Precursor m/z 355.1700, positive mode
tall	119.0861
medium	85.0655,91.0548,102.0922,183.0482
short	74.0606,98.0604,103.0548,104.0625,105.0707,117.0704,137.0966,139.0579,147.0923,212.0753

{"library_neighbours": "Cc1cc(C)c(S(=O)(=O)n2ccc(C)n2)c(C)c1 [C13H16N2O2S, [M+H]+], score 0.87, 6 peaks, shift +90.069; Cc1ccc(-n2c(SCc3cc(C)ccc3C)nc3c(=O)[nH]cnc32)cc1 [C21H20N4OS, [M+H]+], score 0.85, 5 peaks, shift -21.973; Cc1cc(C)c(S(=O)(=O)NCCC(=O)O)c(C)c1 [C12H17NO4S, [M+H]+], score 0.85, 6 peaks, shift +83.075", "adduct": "[M+H]+", "formula": "C17H26N2O4S", "fragments": "183.0482 C9H11O2S+; 119.0861 C9H11+; 102.0922 C5H12NO+; 85.0655 C5H9O+", "smiles": "CCOC1CC1NC(=O)CCNS(=O)(=O)c1c(C)cc(C)cc1C", "instrument": "Bruker timsTOF Pro 2", "collision_energy": "40 eV"}
